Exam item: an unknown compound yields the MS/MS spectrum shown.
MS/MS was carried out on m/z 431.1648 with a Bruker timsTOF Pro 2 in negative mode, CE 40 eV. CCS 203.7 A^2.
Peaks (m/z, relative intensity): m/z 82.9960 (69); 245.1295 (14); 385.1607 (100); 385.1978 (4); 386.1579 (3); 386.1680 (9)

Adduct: [M+HCOO]-
Formula: C21H26N2O3S
Smiles: COc1ccc(C(C)(C)C(=O)N2CCC(NC(=O)c3ccsc3)CC2)cc1
